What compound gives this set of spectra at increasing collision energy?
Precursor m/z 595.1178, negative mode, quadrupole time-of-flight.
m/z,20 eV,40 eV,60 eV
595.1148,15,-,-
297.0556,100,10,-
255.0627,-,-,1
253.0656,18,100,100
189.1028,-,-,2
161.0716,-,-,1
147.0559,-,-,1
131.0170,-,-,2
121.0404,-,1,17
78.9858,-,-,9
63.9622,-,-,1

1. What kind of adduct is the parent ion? [2M-H]-
2. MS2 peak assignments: 121.0404 C6H5N2O-
3. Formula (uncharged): C12H14N2O5S
4. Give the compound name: 6-[(3-methyl-1,1-dioxo-1lambda6-thiolan-3-yl)carbamoyl]pyridine-2-carboxylic acid
5. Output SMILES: C(=O)(NC1(C)CCS(=O)(=O)C1)c1cccc(C(=O)O)n1
